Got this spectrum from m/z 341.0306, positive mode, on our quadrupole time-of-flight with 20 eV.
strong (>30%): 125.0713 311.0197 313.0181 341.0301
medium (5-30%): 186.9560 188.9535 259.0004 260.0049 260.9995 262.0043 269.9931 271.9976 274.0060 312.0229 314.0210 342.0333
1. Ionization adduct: [M+H]+
2. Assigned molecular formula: C14H14BrFN2O2
3. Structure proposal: Fc1ccc(C2CN(Cc3ccon3)CCO2)cc1Br
